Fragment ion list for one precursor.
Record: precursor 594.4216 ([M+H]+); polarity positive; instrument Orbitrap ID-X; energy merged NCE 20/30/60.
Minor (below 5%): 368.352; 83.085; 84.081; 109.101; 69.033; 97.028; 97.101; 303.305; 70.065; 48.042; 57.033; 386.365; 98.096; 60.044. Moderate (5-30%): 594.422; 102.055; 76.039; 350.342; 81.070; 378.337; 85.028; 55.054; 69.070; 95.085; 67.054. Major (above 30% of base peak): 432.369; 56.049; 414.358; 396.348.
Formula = C30H59NO10
Smiles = CC(O)C(CCCCCCCCCCCCCCCCC(O)C(C)NCC(=O)O)OC1OC(CO)C(O)C(O)C1O
